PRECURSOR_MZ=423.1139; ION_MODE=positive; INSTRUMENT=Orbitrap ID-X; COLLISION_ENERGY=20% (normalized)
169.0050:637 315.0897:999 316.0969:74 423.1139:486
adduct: [M+H]+
neutral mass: 422.1067
formula: C20H23ClN2O4S
groups: amide, methoxy, aniline nitrogen, sulfonamide, benzene ring, aryl chloride
smiles: CCCS(=O)(=O)N1CCCc2cc(NC(=O)c3cc(Cl)ccc3OC)ccc21
